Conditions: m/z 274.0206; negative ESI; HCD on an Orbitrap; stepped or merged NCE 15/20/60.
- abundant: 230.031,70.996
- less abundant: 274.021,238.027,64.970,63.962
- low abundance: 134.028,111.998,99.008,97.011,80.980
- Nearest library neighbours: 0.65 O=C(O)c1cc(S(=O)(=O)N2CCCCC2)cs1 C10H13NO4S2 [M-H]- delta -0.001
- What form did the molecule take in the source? [M-H]-
- what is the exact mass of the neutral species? 275.0286
- Deduce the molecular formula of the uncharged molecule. C10H13NO4S2
- Composition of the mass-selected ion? C10H12NO4S2-
- Assign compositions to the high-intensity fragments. 230.031 C9H12NO2S2-, 64.970 HO2S-, 63.962 O2S-
- Which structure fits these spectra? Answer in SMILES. Cc1cc(S(=O)(=O)N2CCCC2)sc1C(=O)O
